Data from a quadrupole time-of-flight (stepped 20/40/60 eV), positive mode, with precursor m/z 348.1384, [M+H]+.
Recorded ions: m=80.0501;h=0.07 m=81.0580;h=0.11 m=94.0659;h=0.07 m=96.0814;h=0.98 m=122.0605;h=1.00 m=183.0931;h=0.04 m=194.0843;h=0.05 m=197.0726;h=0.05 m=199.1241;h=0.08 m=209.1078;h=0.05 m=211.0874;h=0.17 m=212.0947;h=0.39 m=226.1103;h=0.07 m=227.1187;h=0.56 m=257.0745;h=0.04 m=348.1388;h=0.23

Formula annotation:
C17H21N3O3S
Output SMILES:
Cc1ccc(NC(=O)c2ccc(C)n2C)cc1S(=O)(=O)NC1CC1
Proper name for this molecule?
N-[3-(cyclopropylsulfamoyl)-4-methylphenyl]-1,5-dimethyl-1H-pyrrole-2-carboxamide
